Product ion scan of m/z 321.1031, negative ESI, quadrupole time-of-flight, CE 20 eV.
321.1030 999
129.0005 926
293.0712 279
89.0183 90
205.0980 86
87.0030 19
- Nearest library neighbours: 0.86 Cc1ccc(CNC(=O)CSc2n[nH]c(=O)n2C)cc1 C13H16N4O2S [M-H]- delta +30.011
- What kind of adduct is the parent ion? [M-H]-
- Which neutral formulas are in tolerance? C14H18N4O3S (+1.3 ppm), C13H22O7S (+5.4 ppm), C12H23ClF3O2P (+8.5 ppm); 61 CHNOPSFCl formulas within 10 ppm
- What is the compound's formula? C14H18N4O3S
- Neutral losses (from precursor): C2H4 (ethylene) to 293.0712
- Suggested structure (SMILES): CCOc1cccc(CNC(=O)CSc2n[nH]c(=O)n2C)c1
